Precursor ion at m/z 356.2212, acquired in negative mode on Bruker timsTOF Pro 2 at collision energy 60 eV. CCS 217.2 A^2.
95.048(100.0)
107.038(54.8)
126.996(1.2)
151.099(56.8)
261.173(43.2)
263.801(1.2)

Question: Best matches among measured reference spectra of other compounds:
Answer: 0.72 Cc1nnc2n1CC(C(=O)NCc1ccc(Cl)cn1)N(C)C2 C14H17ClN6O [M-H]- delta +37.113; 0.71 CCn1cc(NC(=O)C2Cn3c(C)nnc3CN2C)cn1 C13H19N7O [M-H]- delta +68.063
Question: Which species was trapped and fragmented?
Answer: [M-H]-
Question: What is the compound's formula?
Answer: C18H27N7O
Question: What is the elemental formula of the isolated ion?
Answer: C18H26N7O-
Question: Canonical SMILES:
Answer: Cc1nnc2n1CC(C(=O)Nc1cn(C)nc1C1CCCCC1)N(C)C2
